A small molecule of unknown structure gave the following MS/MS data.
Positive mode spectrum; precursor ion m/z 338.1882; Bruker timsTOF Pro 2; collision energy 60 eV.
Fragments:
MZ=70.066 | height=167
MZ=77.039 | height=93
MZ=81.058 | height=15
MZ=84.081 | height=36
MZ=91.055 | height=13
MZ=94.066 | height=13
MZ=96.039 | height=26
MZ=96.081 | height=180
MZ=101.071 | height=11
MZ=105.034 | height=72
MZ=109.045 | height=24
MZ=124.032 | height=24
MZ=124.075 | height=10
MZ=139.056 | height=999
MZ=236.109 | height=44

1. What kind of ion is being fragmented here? [M+H]+
2. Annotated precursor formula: C17H25FN3O3+
3. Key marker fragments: 109.045 = fluorobenzyl, 84.081 = tetrahydropyridinium (piperidine type), 77.039 = phenyl
4. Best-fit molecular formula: C17H24FN3O3
5. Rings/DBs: 7
6. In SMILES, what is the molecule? CNC(=O)CN1CCC(NC(=O)Cc2ccc(OC)c(F)c2)CC1
